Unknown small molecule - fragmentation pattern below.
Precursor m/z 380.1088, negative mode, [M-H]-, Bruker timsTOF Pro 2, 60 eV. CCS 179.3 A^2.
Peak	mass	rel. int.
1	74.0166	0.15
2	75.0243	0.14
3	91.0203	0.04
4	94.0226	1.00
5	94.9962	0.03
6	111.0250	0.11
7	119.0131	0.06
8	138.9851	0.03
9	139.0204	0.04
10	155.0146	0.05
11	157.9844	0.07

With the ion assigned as [M-H]-, the free molecule has mass 380.1088 + 1.0073 = 381.1161.
Only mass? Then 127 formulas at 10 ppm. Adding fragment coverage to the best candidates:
C17H20FN3O4S +0.6 ppm, 100%
C10H20FN9O2S2 -1.2 ppm, 100%
C13H19N9OS2 +1.8 ppm, 100%
While C17H20FN3O4S and C13H19N9OS2 explain an equal share of the peaks, the assignment goes to C17H20FN3O4S (+0.6 ppm, RDBE 9).
Top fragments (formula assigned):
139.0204 C7H4FO2-, loss of C10H15N3O2S
138.9851 C6H3O2S-, loss of C11H16FN3O2
119.0131 C7H3O2-, loss of C10H16FN3O2S
111.0250 C6H4FO-, loss of C11H15N3O3S
94.0226 C6H3F-, loss of C11H16N3O4S
75.0243 C6H3-, loss of C11H16FN3O4S
Match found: C17H20FN3O4S / CC(C)Cn1ncc(NS(=O)(=O)c2ccc(C(=O)O)c(F)c2)c1C1CC1
